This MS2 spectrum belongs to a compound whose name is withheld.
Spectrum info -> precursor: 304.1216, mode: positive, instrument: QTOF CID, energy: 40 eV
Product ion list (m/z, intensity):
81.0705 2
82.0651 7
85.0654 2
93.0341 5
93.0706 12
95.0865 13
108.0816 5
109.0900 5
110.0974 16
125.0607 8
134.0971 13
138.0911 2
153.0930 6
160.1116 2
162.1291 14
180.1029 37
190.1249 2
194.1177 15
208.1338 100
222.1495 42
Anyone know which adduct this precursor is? [M+H]+
Can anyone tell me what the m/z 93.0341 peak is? C6H5O+
Formula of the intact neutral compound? C13H21NO5S
Give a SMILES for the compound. COCC1(S(=O)(=O)N2CCC3(C(=O)O)CCCC23)CC1
Which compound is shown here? rac-(3aR,6aS)-1-{[1-(methoxymethyl)cyclopropyl]sulfonyl}-octahydrocyclopenta[b]pyrrole-3a-carboxylic acid
